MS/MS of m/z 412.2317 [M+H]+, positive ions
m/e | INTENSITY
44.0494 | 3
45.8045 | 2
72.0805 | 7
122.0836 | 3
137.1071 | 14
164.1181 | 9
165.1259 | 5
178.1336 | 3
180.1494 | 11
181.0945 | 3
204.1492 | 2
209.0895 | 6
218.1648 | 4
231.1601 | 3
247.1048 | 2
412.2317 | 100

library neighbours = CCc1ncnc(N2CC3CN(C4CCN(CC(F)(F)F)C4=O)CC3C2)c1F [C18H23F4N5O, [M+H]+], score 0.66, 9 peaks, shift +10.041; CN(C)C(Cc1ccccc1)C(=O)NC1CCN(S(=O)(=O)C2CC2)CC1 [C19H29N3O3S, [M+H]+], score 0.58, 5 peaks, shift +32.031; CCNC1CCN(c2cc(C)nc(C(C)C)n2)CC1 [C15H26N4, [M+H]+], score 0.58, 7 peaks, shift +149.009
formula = C20H28F3N5O
smiles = FC(F)(F)CN1CCC(N2CC3CN(c4ccc(C(C)(C)C)nn4)CC3C2)C1=O
instrument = Orbitrap ID-X, MSn scans merged into one pseudo-MS2
collision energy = stepped or merged NCE 15/20/40/60
